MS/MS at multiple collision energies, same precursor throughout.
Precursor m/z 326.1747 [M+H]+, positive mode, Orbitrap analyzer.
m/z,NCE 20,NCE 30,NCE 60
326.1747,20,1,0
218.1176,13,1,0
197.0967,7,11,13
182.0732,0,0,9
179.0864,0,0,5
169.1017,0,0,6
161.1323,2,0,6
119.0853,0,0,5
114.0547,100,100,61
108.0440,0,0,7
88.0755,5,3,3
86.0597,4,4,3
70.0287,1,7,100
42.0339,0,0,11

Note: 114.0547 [C5H8NO2+] is the top peak at low CE, replaced by 70.0287 [C3H4NO+] once the energy is high.
MolecularFormula:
C20H23NO3
What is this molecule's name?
5-methyl-2-[3-(4-morpholinyl)-3-oxo-1-phenylpropyl]phenol
Structure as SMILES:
Cc1ccc(C(CC(=O)N2CCOCC2)c2ccccc2)c(O)c1
